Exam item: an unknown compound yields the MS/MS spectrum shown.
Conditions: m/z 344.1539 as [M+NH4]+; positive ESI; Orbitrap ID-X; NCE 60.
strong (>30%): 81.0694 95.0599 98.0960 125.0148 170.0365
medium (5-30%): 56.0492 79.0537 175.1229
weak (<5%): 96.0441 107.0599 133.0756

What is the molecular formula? C17H18N4OS
Which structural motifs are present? amide; nitrile; pyridine; piperidine; thiophene
Which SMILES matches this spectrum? N#Cc1cccnc1N1CCC(CNC(=O)c2cccs2)CC1
